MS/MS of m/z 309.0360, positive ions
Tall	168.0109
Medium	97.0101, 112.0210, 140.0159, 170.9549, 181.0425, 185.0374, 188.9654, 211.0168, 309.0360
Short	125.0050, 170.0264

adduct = [M+H]+
formula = C13H12N2O3S2
groups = carboxylic acid; amide; thiophene
smiles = N(N=C(C)c1ccc(C(=O)O)s1)C(=O)Cc1cccs1
instrument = Orbitrap ID-X
collision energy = NCE 30%
